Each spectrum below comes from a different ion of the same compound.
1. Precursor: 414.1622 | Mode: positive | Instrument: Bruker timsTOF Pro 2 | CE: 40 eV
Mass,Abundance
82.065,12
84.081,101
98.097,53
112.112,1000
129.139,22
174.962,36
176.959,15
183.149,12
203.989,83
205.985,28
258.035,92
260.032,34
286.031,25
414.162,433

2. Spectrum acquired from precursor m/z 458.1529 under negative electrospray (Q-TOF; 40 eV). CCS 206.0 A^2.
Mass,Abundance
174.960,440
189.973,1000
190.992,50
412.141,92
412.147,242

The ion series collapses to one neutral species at 413.1549 from 414.1622 as [M+H]+; 413.1547 from 458.1529 as [M+HCOO]-.
formula: C19H28ClN3O3S
fragments: from the [M+HCOO]- precursor, 412.147 C19H27ClN3O3S-; 189.973 C6H5ClNO2S-
smiles: N1(CC)CCCC1CNC(=O)C1CCN(S(=O)(=O)c2ccc(Cl)cc2)CC1
